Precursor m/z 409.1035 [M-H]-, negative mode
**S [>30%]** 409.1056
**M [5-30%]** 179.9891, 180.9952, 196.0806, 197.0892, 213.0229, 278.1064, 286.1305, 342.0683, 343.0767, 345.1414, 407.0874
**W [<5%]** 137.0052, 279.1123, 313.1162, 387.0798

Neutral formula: C19H20F2N2O4S
Major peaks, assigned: 343.0767 C17H15N2O4S-; 342.0683 C17H14N2O4S-; 197.0892 C10H11F2N2-
Any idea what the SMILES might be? COC(=O)c1cccc(S(=O)(=O)Nc2ccc3c(c2)CN(CC(F)F)C3)c1C
Instrument: Bruker timsTOF Pro 2
Energy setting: 40 eV
CCS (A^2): 269.7
